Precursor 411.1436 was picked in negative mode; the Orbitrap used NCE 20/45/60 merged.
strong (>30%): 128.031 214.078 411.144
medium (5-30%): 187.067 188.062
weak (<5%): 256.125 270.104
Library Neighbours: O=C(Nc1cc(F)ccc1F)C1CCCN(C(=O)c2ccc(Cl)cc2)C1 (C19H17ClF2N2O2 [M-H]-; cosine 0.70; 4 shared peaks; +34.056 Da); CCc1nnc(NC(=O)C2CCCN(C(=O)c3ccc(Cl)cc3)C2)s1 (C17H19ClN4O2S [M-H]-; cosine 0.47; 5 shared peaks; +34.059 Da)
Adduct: [M-H]-
Formula: C22H19F3N4O
Smiles: C(=O)(Nc1cc(F)cc(F)c1)C1CCCN(c2ccnc(-c3ccc(F)cc3)n2)C1
